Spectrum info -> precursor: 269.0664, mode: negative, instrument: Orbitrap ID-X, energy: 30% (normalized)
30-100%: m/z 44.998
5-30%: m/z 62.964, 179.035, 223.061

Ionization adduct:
[M+HCOO]-
Possible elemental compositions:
C9H14F2O2S (-0.3 ppm), C11H12O5 (-1.2 ppm), C7H8F4N4 (-1.4 ppm), C12H13FOS (+4.8 ppm); 5 CHNOPSFCl formulas within 5 ppm
Which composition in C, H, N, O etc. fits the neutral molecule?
C11H12O5
Determine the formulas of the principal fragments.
223.061 C11H11O5-, 179.035 C9H7O4-, 44.998 CHO2-
Neutral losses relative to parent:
CH2O2 (formic acid from the adduct) to 223.061
Is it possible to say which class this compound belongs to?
2-benzopyrans
Which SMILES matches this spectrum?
COc1cc(O)c2c(c1)C(O)C(C)OC2=O
